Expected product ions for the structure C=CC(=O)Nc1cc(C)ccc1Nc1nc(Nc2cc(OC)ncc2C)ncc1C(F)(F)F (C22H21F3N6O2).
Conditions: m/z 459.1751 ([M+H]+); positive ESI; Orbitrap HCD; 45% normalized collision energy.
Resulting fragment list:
```text
- 159.0918	999 C10H11N2+
- 365.1518	932 C19H18FN6O+
- 55.0179	595 C3H3O+
- 164.0820	439
- 139.0867	282 C7H11N2O+
- 173.1075	277
- 405.1650	200 C19H20F3N6O+
- 283.0807	194 C12H10F3N4O+
- 367.1301	182
- 387.1367	136 C21H16FN6O+
- 247.0793	134 C12H9F2N4+
- 427.1483	126 C21H18F3N6O+
- 269.0649	111 C11H8F3N4O+
- 385.1583	92 C19H19F2N6O+
- 242.0902	89
- 125.0709	70 C6H9N2O+
```
